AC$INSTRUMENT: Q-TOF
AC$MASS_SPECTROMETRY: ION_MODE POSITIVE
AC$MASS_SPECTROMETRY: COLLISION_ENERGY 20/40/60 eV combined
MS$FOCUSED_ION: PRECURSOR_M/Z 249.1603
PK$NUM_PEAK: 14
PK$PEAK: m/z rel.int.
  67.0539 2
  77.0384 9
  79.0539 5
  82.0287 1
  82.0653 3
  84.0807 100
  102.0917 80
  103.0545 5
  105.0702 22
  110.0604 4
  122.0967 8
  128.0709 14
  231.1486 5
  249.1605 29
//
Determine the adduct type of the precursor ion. [M+H]+
Possible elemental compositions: C7H20N8S (-0.6 ppm), C14H20N2O2 (+2.2 ppm), C12H25O3P (-4.5 ppm), C13H25ClO2 (-5.2 ppm), C7H17FN8O (+8.4 ppm); 7 CHNOPSFCl formulas within 10 ppm
What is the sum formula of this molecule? C14H20N2O2
Main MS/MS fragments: 105.0702 C8H9+, 102.0917 C5H12NO+, 84.0807 C5H10N+
Which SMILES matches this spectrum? O=C(NCCc1ccccc1)N1CCCC(O)C1
